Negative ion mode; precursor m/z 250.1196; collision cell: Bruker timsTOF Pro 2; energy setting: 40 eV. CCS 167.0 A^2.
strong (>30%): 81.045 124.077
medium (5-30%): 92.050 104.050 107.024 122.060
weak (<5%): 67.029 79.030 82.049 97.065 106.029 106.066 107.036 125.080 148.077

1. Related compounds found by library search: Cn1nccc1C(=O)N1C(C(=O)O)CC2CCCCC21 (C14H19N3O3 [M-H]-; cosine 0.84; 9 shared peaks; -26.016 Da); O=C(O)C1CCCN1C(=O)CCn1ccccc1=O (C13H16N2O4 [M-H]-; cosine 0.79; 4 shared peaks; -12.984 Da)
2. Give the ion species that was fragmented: [M-H]-
3. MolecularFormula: C12H17N3O3
4. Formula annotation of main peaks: 124.077 C7H10NO-, 122.060 C7H8NO-, 81.045 C4H5N2-
5. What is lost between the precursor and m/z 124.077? C5H6N2O2
6. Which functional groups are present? carboxylic acid; amide; piperidine; imidazole
7. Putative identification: 3-methyl-1-(1-methyl-1H-imidazole-5-carbonyl)piperidine-2-carboxylic acid
8. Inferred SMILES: O=C(O)C1C(C)CCCN1C(=O)c1cncn1C
